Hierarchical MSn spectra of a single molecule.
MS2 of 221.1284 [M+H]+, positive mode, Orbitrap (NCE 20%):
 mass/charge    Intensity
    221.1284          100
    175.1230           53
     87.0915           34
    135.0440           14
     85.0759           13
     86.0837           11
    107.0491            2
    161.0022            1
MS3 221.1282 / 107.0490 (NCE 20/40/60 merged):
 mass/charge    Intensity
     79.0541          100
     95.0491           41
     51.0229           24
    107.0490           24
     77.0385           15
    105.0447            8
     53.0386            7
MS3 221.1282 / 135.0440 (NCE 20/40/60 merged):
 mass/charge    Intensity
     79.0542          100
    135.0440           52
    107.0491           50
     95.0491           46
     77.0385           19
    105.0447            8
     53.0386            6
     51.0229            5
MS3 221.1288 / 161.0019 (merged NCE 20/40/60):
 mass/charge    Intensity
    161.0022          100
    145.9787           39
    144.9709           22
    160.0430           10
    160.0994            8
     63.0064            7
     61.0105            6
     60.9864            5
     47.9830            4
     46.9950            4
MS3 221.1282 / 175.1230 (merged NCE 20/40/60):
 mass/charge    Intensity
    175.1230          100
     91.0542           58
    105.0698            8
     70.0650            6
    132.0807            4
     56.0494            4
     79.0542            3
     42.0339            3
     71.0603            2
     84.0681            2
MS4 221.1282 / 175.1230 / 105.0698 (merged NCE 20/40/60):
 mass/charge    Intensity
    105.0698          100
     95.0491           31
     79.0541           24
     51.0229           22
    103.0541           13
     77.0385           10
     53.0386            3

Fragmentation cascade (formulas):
C12H17N2O2+, minus C5H10N2O gives C7H7O+
C12H17N2O2+, minus C4H10N2 gives C8H7O2+
C12H17N2O2+, minus CH2O2 gives C11H15N2+
{"formula": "C12H16N2O2", "smiles": "O=C(O)C(c1ccccc1)N1CCNCC1"}
